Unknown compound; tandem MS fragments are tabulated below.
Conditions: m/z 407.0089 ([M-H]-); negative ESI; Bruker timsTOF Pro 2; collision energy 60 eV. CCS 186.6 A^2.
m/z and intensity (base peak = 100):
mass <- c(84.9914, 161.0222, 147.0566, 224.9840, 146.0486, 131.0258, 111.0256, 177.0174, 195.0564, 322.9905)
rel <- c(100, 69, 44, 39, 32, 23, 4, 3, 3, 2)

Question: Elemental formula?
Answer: C15H12ClF3N2O4S
Question: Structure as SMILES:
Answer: CC(=O)Nc1ccc(NS(=O)(=O)c2ccc(OC(F)(F)F)cc2)cc1Cl
